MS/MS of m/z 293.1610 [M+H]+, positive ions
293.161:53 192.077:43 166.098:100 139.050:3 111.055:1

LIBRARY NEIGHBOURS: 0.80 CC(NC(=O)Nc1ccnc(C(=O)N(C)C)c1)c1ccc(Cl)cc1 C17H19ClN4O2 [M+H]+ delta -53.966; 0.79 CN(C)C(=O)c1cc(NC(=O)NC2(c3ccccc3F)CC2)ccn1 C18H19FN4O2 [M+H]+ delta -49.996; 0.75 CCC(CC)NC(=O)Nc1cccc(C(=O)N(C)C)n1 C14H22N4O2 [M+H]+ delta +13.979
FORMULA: C14H20N4O3
SMILES: CN(C)C(=O)c1cc(NC(=O)NC2(C)CCOC2)ccn1
INSTRUMENT: Orbitrap ID-X
COLLISION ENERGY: 20% (normalized)
